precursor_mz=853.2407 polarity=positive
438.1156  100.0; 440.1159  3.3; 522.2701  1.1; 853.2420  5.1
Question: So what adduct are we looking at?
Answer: [2M+Na]+
Question: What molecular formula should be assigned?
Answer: C22H22FNO4S
Question: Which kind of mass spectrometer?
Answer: Bruker timsTOF Pro 2
Question: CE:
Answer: 20 eV
Question: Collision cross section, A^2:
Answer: 278.2
